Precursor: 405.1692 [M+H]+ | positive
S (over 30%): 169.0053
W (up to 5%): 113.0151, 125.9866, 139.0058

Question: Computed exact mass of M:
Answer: 404.1615
Question: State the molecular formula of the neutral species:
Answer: C20H25ClN4O3
Question: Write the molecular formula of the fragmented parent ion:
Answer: C20H26ClN4O3+
Question: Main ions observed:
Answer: 169.0053 C8H6ClO2+
Question: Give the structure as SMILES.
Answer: CCCOc1cc(N2CCN(C(=O)c3cc(Cl)ccc3OC)CC2)nc(C)n1
Question: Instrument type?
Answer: Orbitrap ID-X
Question: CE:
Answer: NCE 60%
